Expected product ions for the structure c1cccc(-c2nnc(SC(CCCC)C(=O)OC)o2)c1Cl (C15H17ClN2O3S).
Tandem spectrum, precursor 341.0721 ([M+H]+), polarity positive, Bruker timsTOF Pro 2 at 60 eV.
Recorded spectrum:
high: 90.034, 99.000, 111.000 [C6H4Cl+], 118.053 [C7H6N2+], 126.011, 134.006, 137.004, 138.011 | mid: 75.024 [C6H3+], 102.034, 153.022 [C7H6ClN2+]
